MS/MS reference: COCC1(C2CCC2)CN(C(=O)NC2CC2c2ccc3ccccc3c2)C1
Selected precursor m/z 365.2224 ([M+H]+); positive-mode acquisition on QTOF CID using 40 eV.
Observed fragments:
# m/z  Relative  ion
77.0396  23  C6H5+
79.0552  76  C6H7+
81.0706  20  C6H9+
91.0552  44  C7H7+
93.0706  19  C7H9+
95.0862  26  C7H11+
105.0707  27  C8H9+
107.0863  25  C8H11+
122.0972  13  C8H12N+
141.0704  15  C11H9+
152.0627  12  C12H8+
167.0865  100  C13H11+
